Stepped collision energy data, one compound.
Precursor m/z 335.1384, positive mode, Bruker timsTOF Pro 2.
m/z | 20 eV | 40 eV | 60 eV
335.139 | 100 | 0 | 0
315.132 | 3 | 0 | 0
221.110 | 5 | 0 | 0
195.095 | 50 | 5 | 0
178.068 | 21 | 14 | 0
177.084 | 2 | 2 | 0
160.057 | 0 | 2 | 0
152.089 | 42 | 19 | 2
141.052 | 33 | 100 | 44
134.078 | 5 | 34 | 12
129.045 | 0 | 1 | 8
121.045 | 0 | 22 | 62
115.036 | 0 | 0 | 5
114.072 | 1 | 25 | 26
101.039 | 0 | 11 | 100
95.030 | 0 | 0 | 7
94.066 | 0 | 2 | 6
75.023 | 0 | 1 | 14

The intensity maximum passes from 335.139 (C15H19F4N2O2+) at low energy to 101.039 (C8H5+) at high energy.
ADDUCT: [M+H]+
FRAGMENTS: 195.095 C7H13F2N2O2+; 178.068 C7H10F2NO2+; 152.089 C6H12F2NO+; 134.078 C6H10F2N+; 121.045 C5H7F2O+; 114.072 C6H9FN+; 101.039 C8H5+; 75.023 C6H3+
FORMULA: C15H18F4N2O2
SMILES: CC(NC(=O)N1CCC(O)(C(F)F)CC1)c1ccc(F)cc1F
